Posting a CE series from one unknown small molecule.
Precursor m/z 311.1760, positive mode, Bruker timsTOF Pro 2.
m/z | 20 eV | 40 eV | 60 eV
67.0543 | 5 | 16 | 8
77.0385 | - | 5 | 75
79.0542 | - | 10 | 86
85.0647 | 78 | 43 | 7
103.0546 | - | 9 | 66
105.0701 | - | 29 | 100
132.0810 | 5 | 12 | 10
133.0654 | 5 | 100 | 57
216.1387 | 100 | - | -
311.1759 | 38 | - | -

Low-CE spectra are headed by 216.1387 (C14H18NO+); high-CE spectra are headed by 105.0701 (C8H9+).
{"adduct": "[M+H]+", "fragments": "216.1387 C14H18NO+, 133.0654 C9H9O+, 132.0810 C9H10N+, 105.0701 C8H9+, 103.0546 C8H7+, 85.0647 C5H9O+, 79.0542 C6H7+, 77.0385 C6H5+", "formula": "C19H22N2O2", "smiles": "CCc1ccc(C(=O)N(CC2CCCO2)c2ccncc2)cc1", "name": "4-ethyl-N-[(oxolan-2-yl)methyl]-N-(pyridin-4-yl)benzamide"}
